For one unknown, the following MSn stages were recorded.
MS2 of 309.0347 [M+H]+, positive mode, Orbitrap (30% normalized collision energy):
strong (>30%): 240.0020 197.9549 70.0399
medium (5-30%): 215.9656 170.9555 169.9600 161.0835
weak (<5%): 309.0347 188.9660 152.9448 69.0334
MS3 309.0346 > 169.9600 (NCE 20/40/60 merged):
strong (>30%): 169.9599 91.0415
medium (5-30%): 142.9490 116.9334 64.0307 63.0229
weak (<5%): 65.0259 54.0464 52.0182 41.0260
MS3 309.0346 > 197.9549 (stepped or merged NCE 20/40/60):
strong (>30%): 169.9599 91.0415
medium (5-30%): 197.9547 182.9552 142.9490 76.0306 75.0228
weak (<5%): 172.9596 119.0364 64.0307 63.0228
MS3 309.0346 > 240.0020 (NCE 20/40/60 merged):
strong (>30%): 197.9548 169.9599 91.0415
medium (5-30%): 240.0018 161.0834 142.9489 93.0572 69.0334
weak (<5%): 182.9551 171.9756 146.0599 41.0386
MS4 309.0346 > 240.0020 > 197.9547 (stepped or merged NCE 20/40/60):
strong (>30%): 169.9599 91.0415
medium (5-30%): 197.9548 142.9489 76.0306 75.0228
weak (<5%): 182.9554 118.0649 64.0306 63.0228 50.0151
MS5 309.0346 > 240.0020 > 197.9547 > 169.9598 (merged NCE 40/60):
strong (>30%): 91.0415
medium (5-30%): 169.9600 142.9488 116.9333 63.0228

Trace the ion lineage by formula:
C12H14BrN4O+ -(C6H9N3O)-> C6H5BrN+
C12H14BrN4O+ -(C5H9N3)-> C7H5BrNO+
C12H14BrN4O+ -(C2H3N3)-> C10H11BrNO+ -(C3H6)-> C7H5BrNO+ -(CO)-> C6H5BrN+
formula	C12H13BrN4O
smiles	CC(CC(=O)Nc1ccc(Br)cc1)n1cncn1
name	N-(4-bromophenyl)-3-(1H-1,2,4-triazol-1-yl)butanamide
